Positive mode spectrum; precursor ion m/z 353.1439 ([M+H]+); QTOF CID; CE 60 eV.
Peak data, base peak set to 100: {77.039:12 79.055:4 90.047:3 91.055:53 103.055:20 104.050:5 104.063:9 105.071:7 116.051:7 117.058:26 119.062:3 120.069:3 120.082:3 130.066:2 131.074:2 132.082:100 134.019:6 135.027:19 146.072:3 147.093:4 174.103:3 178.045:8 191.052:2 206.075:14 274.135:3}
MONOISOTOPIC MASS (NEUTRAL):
352.1358
Identify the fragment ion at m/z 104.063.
C8H8+
Interpret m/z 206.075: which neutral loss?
C9H9NO
Any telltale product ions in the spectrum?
91.055 = benzyl/tropylium, 77.039 = phenyl
What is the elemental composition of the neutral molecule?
C19H20N4OS
Calc. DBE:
12
Substructure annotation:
amide, thioether, benzene ring
Compound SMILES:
c1cc(-c2nnc(SC(Cc3ccccc3)C(N)=O)[nH]2)ccc1CC
Compound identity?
2-{[5-(4-ethylphenyl)-4H-1,2,4-triazol-3-yl]sulfanyl}-3-phenylpropanamide
